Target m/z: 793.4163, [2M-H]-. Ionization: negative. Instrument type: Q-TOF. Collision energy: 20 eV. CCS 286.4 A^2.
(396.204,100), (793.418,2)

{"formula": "C21H27N5O3", "fragments": "396.204 C21H26N5O3-"}
